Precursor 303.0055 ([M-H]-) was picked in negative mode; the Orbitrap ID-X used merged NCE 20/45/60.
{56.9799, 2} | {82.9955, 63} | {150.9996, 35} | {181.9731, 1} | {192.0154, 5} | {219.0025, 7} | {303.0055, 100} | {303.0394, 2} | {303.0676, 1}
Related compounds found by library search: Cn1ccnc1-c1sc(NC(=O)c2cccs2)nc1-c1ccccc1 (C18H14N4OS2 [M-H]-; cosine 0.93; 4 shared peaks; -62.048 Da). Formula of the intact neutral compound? C14H9FN2OS2. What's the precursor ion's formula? C14H8FN2OS2-. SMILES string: c1csc(C(=O)Nc2nc(-c3ccc(F)cc3)cs2)c1.
